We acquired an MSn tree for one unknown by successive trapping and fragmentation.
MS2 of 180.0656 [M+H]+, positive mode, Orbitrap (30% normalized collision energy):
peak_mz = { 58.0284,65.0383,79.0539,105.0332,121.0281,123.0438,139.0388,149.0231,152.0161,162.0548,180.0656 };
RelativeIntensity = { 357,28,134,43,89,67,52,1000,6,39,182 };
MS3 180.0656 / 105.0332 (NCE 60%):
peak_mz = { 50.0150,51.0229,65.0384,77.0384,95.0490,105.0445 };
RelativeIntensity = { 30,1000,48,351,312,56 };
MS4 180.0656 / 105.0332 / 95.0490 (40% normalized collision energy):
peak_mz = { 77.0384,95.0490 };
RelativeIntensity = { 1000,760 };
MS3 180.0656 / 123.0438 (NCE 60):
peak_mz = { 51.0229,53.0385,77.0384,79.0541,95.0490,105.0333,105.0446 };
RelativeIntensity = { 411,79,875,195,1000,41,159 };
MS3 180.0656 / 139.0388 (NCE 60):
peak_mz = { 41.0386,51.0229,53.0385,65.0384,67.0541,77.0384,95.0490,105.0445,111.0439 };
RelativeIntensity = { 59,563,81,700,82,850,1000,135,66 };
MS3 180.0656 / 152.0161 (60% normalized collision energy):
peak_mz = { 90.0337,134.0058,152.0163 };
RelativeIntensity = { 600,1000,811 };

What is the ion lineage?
C9H10NO3+, minus C2H5NO2 gives C7H5O+
C9H10NO3+, minus C2H3NO gives C7H7O2+
C9H10NO3+, minus C2H3N gives C7H7O3+
Formula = C9H9NO3
Smiles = CNC(=O)c1cccc(C(=O)O)c1
Name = 3-(methylcarbamoyl)benzoic Acid
